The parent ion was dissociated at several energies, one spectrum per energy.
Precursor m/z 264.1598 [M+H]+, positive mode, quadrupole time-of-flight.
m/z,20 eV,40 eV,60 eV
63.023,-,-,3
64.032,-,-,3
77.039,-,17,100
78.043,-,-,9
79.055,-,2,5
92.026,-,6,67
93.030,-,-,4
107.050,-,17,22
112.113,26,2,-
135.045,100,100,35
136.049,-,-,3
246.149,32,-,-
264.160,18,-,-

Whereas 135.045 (C8H7O2+) is the most intense fragment under gentle conditions, 77.039 (C6H5+) prevails under harsh ones.
1. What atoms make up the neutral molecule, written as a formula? C15H21NO3
2. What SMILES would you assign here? C1(C(C)O)CCCCN1C(=O)c1ccc(OC)cc1
3. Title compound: 1-[1-(4-methoxybenzoyl)piperidin-2-yl]ethan-1-ol
